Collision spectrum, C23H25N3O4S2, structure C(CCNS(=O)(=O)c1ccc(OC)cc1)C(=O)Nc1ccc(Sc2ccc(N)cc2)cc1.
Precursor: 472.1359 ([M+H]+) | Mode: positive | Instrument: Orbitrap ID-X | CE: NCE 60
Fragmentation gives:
95.0491	64	C6H7O+
123.0440	69
124.0216	100	C6H6NS+
125.0597	86
135.0553	80
171.0113	53	C7H7O3S+
215.0641	27	C12H11N2S+
217.0797	25	C12H13N2S+
